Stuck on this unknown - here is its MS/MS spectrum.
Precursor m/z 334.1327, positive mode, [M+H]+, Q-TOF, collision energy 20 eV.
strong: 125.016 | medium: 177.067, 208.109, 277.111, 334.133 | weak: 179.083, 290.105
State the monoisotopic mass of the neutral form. 333.1244. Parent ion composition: C17H21ClN3O2+. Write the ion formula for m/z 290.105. C15H17ClN3O+. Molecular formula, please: C17H20ClN3O2. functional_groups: amide; benzene ring; pyrazole; aryl chloride. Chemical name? rac-(5R,7S)-N-[(4-chlorophenyl)methyl]-N,5,7-trimethyl-1H,4H,5H,7H-pyrano[3,4-c]pyrazole-3-carboxamide. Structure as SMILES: CC1Cc2c(C(=O)N(C)Cc3ccc(Cl)cc3)n[nH]c2C(C)O1.
